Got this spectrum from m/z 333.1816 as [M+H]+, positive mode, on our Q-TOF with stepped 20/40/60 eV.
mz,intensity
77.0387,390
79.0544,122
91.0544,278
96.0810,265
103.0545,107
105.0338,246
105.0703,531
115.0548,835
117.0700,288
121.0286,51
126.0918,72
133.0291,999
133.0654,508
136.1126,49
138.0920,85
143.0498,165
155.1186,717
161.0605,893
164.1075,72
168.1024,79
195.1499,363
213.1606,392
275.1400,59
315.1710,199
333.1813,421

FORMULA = C18H24N2O4
GROUPS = amide, alcohol, benzene ring, piperidine
SMILES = CNC(=O)CC1(O)CCCN(C(=O)c2ccccc2OC2CC2)C1
